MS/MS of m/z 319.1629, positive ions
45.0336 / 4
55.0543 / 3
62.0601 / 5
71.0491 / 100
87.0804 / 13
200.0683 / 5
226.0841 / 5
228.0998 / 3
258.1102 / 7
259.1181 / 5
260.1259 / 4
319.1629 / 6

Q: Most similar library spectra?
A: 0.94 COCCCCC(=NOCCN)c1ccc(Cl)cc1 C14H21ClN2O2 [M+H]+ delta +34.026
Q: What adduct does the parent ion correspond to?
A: [M+H]+
Q: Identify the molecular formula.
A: C15H21F3N2O2
Q: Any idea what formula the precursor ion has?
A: C15H22F3N2O2+
Q: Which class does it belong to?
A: Benzenoids > Benzene and substituted derivatives > Trifluoromethylbenzenes
Q: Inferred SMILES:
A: COCCCCC(=NOCCN)c1ccc(C(F)(F)F)cc1
Q: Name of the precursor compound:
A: fluvoxamine
Q: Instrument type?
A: Orbitrap ID-X
Q: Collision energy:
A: NCE 15
